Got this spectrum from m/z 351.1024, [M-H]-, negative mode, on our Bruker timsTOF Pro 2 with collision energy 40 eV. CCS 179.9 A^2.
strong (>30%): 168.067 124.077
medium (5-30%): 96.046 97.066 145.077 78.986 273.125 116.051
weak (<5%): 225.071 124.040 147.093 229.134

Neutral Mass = 352.1093
Precursor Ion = C16H19N2O5S-
Formula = C16H20N2O5S
Groups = carboxylic acid, amide, aniline nitrogen, sulfonamide, benzene ring
Smiles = CS(=O)(=O)N1CCN(C(=O)C2CC(C(=O)O)C2)Cc2ccccc21
Name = 3-(1-methanesulfonyl-2,3,4,5-tetrahydro-1H-1,4-benzodiazepine-4-carbonyl)cyclobutane-1-carboxylic acid
